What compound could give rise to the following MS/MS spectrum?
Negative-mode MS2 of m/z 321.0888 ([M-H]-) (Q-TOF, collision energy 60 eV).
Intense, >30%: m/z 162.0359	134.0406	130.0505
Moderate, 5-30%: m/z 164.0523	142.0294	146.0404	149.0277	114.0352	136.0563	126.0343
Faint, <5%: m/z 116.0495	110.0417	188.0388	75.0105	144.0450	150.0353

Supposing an [M-H]- ion, M works out to 321.0888 + 1.0073 = 322.0961 Da.
72 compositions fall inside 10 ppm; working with C15H15FN2O5 (-1.3 ppm; RDBE 9).
What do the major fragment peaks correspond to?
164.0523 C9H7FNO-, loss of C6H7NO4
162.0359 C9H5FNO-, loss of C6H9NO4
142.0294 C9H4NO-, loss of C6H10FNO4
134.0406 C8H5FN-, loss of C7H9NO5
130.0505 C5H8NO3-, loss of C10H6FNO2
Portions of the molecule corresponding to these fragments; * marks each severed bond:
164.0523 *C1CC(=O)Nc2cc(F)ccc21
162.0359 *C1CC(=O)Nc2cc(F)ccc21
142.0294 *c1ccc2c(c1)NC(=O)CC2*
130.0505 *N1CCOC(C(=O)O)C1
Final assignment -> 4-(7-fluoro-2-oxo-1,2,3,4-tetrahydroquinoline-4-carbonyl)morpholine-2-carboxylic acid, C15H15FN2O5, O=C1CC(C(=O)N2CCOC(C(=O)O)C2)c2ccc(F)cc2N1
Positional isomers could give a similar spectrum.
